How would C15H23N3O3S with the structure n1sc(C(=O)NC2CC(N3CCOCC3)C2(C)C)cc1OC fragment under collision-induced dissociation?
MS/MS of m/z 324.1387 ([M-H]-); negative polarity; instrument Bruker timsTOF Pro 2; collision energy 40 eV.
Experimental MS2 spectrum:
Peak m/z	81.9763	114.0017	98.9790
I	100	18	6
CCS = 183.3
